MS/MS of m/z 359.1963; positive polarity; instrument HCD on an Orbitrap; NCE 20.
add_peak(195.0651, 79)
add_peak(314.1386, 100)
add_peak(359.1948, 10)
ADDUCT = [M+H]+
CANDIDATE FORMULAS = C18H28F2N2OS (0.0 ppm), C20H26N2O4 (-0.7 ppm), C17H30ClF3O2 (+1.1 ppm), C20H29ClF2O (+4.3 ppm); 27 CHNOPSFCl formulas within 5 ppm
FORMULA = C20H26N2O4
PRECURSOR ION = C20H27N2O4+
SMILES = COc1c(OC)cc(C(=O)NCC(c2ccccc2)N(C)C)cc1OC
